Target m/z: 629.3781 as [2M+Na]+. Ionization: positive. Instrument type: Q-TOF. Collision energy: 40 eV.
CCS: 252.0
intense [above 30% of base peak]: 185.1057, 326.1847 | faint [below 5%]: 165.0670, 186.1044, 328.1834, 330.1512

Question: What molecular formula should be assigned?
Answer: C17H25N3O2
Question: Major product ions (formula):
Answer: 326.1847 C17H25N3NaO2+; 185.1057 C10H14N2Na+
Question: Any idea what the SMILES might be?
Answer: C1CCOCC1CNC(=O)N1CCCC1c1cccc(C)n1
